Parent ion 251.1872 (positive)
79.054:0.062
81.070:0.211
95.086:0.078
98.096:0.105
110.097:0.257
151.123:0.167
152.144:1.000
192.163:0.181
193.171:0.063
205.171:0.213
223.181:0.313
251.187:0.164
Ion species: [M+H]+
What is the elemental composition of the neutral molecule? C13H22N4O
Fragment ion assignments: 152.144 C10H18N+; 110.097 C7H12N+; 81.070 C6H9+
Which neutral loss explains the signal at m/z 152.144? C3H5N3O
Substructures: alcohol; secondary amine
Translate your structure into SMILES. C=C(C)CNC1CCCCC1n1cc(CO)nn1
Can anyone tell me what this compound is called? {1-[(1R,2S)-2-[(2-methylprop-2-en-1-yl)amino]cyclohexyl]-1H-1,2,3-triazol-4-yl}methanol
Which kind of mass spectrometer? Bruker timsTOF Pro 2
Which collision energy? 20 eV
CCS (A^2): 160.6
